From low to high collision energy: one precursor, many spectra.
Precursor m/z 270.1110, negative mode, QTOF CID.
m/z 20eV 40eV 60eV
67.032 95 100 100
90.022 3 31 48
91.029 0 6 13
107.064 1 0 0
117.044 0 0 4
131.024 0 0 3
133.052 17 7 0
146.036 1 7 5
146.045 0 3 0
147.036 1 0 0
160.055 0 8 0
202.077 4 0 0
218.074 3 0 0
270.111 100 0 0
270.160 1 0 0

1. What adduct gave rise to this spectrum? [M-H]-
2. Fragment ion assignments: 133.052 C6H5N4-; 91.029 C5H3N2-
3. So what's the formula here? C12H13N7O
4. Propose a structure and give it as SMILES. Cn1nnc2cc(C(=O)NCCn3ccnc3)cnc21
